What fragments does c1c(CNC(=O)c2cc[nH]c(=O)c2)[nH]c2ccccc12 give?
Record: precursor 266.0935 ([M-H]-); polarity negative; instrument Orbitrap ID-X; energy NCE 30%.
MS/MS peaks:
FAINT, 0-5%: [116.0500]
MODERATE, 5-30%: [41.9981 / 94.0293]
INTENSE, 30-100%: [137.0350]
